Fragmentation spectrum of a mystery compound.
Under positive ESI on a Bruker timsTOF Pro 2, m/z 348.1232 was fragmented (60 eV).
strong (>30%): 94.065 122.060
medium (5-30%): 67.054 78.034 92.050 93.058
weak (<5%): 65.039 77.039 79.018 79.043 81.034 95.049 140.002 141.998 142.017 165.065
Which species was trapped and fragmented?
[M+H]+
Based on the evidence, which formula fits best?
C16H18ClN5O2
Functional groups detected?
amide, methoxy, aniline nitrogen, pyridine, pyrrolidine, pyrimidine, aryl chloride
Connectivity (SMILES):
COc1ccc(CNC(=O)c2nc(N3CCCC3)ncc2Cl)cn1
